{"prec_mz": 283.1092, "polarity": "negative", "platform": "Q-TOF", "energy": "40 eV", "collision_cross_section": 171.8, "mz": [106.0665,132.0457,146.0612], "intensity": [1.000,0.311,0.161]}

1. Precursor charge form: [M-H]-
2. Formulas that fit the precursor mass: C8H18ClFN6O2 (+0.3 ppm), C16H16N2O3 (+1.4 ppm), C11H25ClN2S2 (+6.0 ppm), C9H21FN4OS2 (+8.4 ppm); 33 CHNOPSFCl formulas within 10 ppm
3. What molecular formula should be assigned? C16H16N2O3
4. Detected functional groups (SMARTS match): carboxylic acid, amide, benzene ring, pyridine
5. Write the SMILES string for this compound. Cc1ccc(CC(=O)Nc2ccc(C(=O)O)c(C)c2)cn1
